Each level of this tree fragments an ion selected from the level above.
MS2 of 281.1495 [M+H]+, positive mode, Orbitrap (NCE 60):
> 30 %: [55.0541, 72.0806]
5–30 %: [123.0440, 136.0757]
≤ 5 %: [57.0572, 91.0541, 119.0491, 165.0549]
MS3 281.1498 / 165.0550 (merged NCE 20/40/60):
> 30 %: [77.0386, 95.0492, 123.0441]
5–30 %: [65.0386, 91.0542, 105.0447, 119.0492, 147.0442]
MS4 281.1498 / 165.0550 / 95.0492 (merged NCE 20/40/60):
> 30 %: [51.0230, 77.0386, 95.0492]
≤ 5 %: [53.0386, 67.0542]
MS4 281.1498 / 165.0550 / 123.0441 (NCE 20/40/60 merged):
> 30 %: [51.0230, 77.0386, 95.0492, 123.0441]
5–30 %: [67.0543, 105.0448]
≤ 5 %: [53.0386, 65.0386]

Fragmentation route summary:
C14H21N2O4+, minus C5H12N2O gives C9H9O3+, minus C3H2O2 gives C6H7O+
C14H21N2O4+, minus C5H12N2O gives C9H9O3+, minus C2H2O gives C7H7O2+
- Assigned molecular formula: C14H20N2O4
- Class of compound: Organic acids and derivatives > Carboxylic acids and derivatives > Amino acids, peptides, and analogues
- Suggested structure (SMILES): c1(O)ccc(CC(NC(=O)C(N)C(C)C)C(=O)O)cc1
- Compound: Val-Tyr
